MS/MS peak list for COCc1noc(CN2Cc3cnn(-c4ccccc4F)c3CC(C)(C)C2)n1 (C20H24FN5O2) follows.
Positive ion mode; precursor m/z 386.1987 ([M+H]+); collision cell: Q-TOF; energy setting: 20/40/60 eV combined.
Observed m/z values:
> 30 %: [229.115 [C14H14FN2+] 272.157 [C16H19FN3+]]
5–30 %: [189.083 [C11H10FN2+] 214.090 [C13H11FN2+] 386.199 [C20H25FN5O2+]]
≤ 5 %: [213.084 [C13H10FN2+]]
Collision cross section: 192.1
